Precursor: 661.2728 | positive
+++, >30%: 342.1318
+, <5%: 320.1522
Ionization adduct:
[2M+Na]+
Elemental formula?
C17H21NO5
Instrument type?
Bruker timsTOF Pro 2
Energy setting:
60 eV
Collision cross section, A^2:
233.2
